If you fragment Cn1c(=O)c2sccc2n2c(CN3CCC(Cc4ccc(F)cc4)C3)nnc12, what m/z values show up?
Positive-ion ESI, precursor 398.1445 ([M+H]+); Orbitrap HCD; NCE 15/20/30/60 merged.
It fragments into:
398.1441	45
225.0130	50
192.1181	999
149.0760	523
129.0696	24
109.0446	129
83.0726	146
82.0648	70
